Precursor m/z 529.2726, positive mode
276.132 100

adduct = [2M+Na]+
formula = C12H19N3O3
instrument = Bruker timsTOF Pro 2
collision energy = stepped 20/40/60 eV
ccs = 234.4
